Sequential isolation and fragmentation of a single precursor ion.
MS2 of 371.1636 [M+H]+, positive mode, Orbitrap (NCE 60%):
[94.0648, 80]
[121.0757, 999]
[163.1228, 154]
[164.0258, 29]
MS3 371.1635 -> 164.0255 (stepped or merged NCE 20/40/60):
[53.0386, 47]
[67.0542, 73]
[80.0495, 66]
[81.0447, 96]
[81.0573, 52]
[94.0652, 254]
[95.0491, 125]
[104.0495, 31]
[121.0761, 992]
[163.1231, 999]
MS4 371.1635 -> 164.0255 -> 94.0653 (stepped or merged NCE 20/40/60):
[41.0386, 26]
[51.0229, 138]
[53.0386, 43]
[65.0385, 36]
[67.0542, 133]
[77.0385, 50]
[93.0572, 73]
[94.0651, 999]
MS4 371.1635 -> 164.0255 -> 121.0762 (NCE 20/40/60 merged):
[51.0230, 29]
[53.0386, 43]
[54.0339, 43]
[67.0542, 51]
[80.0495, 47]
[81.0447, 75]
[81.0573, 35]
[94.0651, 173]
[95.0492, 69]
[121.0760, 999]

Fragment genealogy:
C20H24ClN4O+ -(C11H17N3O)-> C9H7ClN+
Question: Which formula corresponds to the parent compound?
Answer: C20H23ClN4O
Question: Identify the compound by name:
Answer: 2-(4-chloro-1H-indol-3-yl)-N-[2-(propan-2-yl)-4,5,6,7-tetrahydro-2H-indazol-7-yl]acetamide
Question: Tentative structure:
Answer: CC(C)n1cc2c(n1)C(NC(=O)Cc1c[nH]c3cccc(Cl)c13)CCC2
